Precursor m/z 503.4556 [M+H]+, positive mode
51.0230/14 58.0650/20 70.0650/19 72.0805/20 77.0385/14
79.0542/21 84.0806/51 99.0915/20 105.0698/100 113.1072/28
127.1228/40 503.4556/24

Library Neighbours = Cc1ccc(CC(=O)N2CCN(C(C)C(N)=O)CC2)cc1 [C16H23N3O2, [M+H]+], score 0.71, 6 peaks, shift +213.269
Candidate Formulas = C25H55FN8O (+0.1 ppm), C27H59ClN6 (-1.3 ppm), C30H57F3N2 (+1.9 ppm), C28H54N8 (+2.3 ppm); 6 CHNOPSFCl formulas within 5 ppm
Formula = C28H54N8
Class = Benzenoids > Benzene and substituted derivatives > Phenylmethylamines
Name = Plerixafor
Smiles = c1cc(CN2CCCNCCNCCCNCC2)ccc1CN1CCCNCCNCCCNCC1
Instrument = Orbitrap ID-X, MSn scans merged into one pseudo-MS2
Collision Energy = stepped or merged NCE 20/40/60
